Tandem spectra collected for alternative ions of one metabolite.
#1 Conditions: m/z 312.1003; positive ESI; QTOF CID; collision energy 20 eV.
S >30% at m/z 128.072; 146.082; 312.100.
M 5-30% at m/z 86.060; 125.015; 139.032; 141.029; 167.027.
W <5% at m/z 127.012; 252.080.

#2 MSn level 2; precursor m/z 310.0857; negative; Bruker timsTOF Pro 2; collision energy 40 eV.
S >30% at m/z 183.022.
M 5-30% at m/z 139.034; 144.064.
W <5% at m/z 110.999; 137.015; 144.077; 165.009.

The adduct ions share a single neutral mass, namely 311.0930 from 312.1003 as [M+H]+, 311.0930 from 310.0857 as [M-H]-.
Formula	C15H18ClNO4
Smiles	O=C(O)CC1CN(C(=O)CCc2ccc(Cl)cc2)CCO1
